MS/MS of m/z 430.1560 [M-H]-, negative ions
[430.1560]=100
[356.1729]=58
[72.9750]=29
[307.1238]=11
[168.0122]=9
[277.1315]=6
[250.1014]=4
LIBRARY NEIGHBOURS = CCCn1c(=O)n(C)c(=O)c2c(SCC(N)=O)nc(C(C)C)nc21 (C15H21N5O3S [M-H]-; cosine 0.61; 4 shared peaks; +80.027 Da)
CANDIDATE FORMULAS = C13H31ClN7O3PS (-0.6 ppm), C20H25N5O4S (+1.3 ppm), C16H33NO8S2 (-3.4 ppm), C19H36Cl2FNS2 (-4.1 ppm), C27H26ClNO2 (-4.5 ppm); 83 CHNOPSFCl formulas within 5 ppm
FORMULA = C20H25N5O4S
FRAGMENTS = 307.1238 C14H19N4O2S-; 168.0122 C7H6NO2S-; 72.9750 C2HOS-
SMILES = n1c(CC(C)(C)C)nc(SCC(=O)NCc2ccco2)c2c(=O)n(C)c(=O)n(C)c12
INSTRUMENT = Orbitrap ID-X
COLLISION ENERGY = NCE 20
